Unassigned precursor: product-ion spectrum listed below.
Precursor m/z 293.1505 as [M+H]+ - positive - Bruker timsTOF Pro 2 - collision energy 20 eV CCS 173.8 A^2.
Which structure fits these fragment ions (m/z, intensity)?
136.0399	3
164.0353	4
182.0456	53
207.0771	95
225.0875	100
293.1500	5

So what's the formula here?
C15H20N2O4
Which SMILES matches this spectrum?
Cc1nc(C(=O)NCCOC2CCCC2)ccc1C(=O)O
